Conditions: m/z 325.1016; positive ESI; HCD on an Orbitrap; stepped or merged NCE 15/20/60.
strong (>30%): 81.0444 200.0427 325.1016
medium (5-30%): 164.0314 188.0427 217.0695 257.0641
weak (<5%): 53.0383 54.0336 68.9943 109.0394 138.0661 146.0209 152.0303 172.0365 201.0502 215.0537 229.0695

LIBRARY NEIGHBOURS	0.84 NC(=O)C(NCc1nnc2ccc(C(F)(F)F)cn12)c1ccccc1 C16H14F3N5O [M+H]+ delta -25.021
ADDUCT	[M+H]+
FORMULA	C13H11F3N6O
SMILES	O=C(Cn1ccnc1)NCc1nnc2cc(C(F)(F)F)ccn12
